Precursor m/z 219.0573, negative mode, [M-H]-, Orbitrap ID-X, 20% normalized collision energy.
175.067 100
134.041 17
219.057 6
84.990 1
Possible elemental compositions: C11H9FN2O2 (-1.0 ppm), C8H13ClF4 (+1.8 ppm), C6H10ClFN6 (+2.8 ppm), C14H8N2O (+4.2 ppm); 6 CHNOPSFCl formulas within 5 ppm
Give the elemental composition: C11H9FN2O2
What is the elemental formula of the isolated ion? C11H8FN2O2-
Neutral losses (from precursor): CO2 (carbon dioxide) to 175.067
Double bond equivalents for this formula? 8
Please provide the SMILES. Cc1nn(-c2cccc(F)c2)cc1C(=O)O
